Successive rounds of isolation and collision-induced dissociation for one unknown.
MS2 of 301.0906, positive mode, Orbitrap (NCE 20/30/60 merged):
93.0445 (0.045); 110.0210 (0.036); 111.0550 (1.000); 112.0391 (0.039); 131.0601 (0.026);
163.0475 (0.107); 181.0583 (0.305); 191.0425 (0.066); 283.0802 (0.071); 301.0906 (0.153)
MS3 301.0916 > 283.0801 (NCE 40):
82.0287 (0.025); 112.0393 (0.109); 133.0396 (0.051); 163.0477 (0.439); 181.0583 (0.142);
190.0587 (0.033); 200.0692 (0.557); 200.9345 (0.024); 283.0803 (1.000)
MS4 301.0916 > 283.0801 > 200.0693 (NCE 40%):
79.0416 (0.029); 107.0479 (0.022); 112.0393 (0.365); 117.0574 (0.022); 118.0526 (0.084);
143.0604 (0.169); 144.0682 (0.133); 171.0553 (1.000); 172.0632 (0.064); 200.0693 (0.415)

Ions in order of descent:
C12H12F3N4O2+ -(H2O)-> C12H10F3N4O+ -(C2H2F3)-> C10H8N4O+
1. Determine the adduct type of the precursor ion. [M+H]+
2. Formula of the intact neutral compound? C12H11F3N4O2
3. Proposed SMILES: C(=O)(Cc1ccn(CC(F)(F)F)n1)Nc1ncccc1O
